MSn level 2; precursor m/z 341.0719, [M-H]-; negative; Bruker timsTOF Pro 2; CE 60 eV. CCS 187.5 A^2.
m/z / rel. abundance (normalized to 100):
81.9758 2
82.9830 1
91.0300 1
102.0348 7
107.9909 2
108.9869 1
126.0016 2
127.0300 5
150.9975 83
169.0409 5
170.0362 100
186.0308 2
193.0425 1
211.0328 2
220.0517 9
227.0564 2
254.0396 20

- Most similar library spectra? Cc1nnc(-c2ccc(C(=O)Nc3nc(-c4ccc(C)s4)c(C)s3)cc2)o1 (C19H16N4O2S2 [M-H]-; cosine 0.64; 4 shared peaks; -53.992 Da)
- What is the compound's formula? C16H14N4O3S
- What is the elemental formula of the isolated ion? C16H13N4O3S-
- What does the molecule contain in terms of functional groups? amide; benzene ring; thiazole
- Best-matching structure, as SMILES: Cc1nnc(-c2cccc(C(=O)Nc3nc4c(s3)COCC4)c2)o1
- Name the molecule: 3-(5-methyl-1,3,4-oxadiazol-2-yl)-N-{4H,6H,7H-pyrano[4,3-d][1,3]thiazol-2-yl}benzamide
